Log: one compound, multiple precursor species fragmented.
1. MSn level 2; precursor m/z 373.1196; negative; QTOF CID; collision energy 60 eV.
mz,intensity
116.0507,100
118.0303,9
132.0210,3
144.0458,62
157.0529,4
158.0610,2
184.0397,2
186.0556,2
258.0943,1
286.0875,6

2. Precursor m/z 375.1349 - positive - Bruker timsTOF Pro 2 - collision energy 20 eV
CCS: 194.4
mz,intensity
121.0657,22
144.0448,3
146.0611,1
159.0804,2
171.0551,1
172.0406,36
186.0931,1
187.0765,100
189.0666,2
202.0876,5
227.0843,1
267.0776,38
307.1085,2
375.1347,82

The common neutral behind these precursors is 374.1269 from 373.1196 as [M-H]-, 374.1276 from 375.1349 as [M+H]+.
Formula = C22H18N2O4
Fragments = from the [M-H]- precursor, 144.0458 C9H6NO-; 116.0507 C8H6N-
Smiles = COc1ccc(C(NC(=O)c2cc(O)nc3ccccc23)c2ccco2)cc1
Name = N-[(furan-2-yl)(4-methoxyphenyl)methyl]-2-hydroxyquinoline-4-carboxamide
